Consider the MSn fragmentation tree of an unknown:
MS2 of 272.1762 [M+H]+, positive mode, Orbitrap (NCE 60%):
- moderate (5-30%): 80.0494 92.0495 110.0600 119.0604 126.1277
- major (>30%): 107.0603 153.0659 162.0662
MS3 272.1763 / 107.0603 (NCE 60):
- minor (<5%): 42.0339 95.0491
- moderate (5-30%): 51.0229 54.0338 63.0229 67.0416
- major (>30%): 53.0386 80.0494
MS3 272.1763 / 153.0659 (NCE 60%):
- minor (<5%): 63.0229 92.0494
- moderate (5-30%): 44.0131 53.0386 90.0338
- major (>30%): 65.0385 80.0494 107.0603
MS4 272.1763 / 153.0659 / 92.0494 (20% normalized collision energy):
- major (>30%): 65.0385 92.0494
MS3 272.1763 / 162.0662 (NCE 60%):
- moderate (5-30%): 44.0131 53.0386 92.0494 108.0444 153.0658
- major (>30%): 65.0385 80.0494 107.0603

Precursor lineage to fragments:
C16H22N3O+, minus C8H14 gives C8H8N3O+
What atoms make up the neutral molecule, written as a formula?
C16H21N3O
Which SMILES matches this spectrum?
c1c(C(=O)NC2CCC(C)(C)CC2)ccc2cncn12
